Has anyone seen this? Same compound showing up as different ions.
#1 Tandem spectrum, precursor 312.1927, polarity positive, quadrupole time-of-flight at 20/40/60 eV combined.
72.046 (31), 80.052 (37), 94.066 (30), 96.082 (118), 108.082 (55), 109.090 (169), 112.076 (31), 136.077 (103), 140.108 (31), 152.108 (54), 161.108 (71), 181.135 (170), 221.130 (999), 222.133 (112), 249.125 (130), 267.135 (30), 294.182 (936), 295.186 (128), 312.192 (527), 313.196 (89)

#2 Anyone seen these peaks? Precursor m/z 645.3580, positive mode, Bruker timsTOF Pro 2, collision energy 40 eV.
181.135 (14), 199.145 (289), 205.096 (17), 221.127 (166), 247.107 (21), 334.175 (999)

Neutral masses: 311.1854 from 312.1927 as [M+H]+, 311.1844 from 645.3580 as [2M+Na]+.
Question: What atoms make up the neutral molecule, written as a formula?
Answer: C15H25N3O4
Question: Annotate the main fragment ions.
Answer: from the [2M+Na]+ precursor, 334.175 C15H25N3NaO4+, 221.127 C10H18N2NaO2+
Question: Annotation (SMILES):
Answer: COCc1cc(CN2CCCC(O)(CC(=O)N(C)C)C2)no1
